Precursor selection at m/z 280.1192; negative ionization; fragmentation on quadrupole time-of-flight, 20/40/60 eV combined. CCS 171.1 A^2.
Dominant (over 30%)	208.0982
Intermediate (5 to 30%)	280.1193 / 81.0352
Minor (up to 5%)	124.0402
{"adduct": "[M-H]-", "formula": "C14H19NO5", "precursor_ion": "C14H18NO5-", "fragments": "208.0982 C11H14NO3-; 124.0402 C6H6NO2-; 81.0352 C5H5O-", "smiles": "Cc1cc(C(=O)N(CCC(=O)O)CC2CCCO2)co1"}
